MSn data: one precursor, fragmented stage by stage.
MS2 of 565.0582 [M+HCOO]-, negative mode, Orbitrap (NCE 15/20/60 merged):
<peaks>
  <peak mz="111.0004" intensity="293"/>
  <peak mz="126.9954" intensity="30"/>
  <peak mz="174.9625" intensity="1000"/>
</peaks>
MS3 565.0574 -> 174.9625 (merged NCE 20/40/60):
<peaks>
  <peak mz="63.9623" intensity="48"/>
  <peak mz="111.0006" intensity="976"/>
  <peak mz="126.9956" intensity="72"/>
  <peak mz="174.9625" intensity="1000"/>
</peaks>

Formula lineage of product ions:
C21H18ClF4N4O6S- -(C15H14F4N4O4)-> C6H4ClO2S-
{"formula": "C20H17ClF4N4O4S", "class": "Oxadiazoles", "smiles": "NC(=O)C(CCC(F)(F)F)N(Cc1ccc(-c2ncon2)cc1F)S(=O)(=O)c1ccc(Cl)cc1", "name": "Avagacestat"}
